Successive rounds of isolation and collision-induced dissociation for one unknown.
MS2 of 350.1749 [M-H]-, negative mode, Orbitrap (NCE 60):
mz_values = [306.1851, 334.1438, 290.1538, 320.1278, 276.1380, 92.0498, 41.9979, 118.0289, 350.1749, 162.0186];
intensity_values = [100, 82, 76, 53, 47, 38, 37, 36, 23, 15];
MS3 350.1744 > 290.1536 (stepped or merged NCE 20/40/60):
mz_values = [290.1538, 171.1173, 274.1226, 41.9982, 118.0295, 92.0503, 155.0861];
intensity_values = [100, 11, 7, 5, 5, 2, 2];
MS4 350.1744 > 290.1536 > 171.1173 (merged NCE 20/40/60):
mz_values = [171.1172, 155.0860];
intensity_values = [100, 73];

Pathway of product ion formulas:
C22H24NO3- -(C2H4O2)-> C20H20NO- -(C7H5NO)-> C13H15-
formula	C22H25NO3
smiles	CC1(C)CCC(C)(C)c2cc(C(=O)Nc3ccc(C(=O)O)cc3)ccc21
